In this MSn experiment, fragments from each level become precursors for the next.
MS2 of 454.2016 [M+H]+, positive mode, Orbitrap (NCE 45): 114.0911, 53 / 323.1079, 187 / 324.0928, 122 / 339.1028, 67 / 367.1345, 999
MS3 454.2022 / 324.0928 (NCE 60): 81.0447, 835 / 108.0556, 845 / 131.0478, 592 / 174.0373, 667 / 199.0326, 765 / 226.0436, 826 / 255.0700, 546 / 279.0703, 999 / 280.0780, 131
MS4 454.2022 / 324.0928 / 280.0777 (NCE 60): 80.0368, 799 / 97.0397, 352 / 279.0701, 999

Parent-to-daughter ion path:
C22H28N7O2S+, minus C6H14N2O gives C16H14N5OS+, minus CH2NO gives C15H12N4S+
1. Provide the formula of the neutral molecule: C22H27N7O2S
2. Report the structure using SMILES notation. Cn1nccc1Nc1nccc(-c2cc3c(s2)C(C)(C)N(CCN2CCOCC2)C3=O)n1
